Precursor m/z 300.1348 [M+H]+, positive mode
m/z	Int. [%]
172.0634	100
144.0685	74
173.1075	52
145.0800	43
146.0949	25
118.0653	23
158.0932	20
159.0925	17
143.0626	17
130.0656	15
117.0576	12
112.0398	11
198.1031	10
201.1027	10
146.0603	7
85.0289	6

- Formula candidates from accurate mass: C16H17N3O3 (+1.8 ppm), C11H18ClN7O (+4.6 ppm), C16H20ClF2N (+7.7 ppm); 32 CHNOPSFCl formulas within 10 ppm
- Which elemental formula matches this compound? C16H17N3O3
- Determine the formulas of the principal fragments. 173.1075 C11H13N2+; 172.0634 C10H8N2O+; 159.0925 C10H11N2+; 144.0685 C9H8N2+; 118.0653 C8H8N+
- Deduced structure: CCn1ccc2cc(NC(=O)COc3cc(C)on3)ccc21
- Instrument: Bruker timsTOF Pro 2
- CE: 40 eV
- CCS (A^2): 250.6
